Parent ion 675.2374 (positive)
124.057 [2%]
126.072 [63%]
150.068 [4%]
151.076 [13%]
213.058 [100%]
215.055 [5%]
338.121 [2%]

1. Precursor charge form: [2M+H]+
2. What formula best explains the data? C17H20FNO3S
3. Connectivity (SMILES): COc1cc(C(C)Nc2ccc(C)cc2F)ccc1S(C)(=O)=O
4. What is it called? 2-fluoro-N-[1-(4-methanesulfonyl-3-methoxyphenyl)ethyl]-4-methylaniline
5. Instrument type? Bruker timsTOF Pro 2
6. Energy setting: 40 eV
7. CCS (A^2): 246.7
